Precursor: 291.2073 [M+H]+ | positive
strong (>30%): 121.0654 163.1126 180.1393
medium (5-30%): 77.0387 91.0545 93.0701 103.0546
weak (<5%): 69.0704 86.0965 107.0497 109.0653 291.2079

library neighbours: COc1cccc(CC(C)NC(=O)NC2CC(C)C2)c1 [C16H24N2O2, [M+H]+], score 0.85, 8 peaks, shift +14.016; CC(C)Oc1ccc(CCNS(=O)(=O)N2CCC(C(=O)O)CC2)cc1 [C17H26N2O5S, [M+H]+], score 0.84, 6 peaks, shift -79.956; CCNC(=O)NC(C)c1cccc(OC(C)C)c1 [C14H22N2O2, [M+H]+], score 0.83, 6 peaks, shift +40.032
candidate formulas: C10H26N8S (-0.3 ppm), C17H26N2O2 (+2.1 ppm), C12H27ClN6 (+5.0 ppm); 8 CHNOPSFCl formulas within 10 ppm
formula: C17H26N2O2
fragments: 180.1393 C11H18NO+; 163.1126 C11H15O+; 121.0654 C8H9O+
diagnostic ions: 91.0545 = benzyl/tropylium; 77.0387 = phenyl
smiles: CCCOc1cccc(CCNC(=O)NC2CC(C)C2)c1
instrument: Bruker timsTOF Pro 2
collision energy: 20/40/60 eV combined
ccs: 173.7
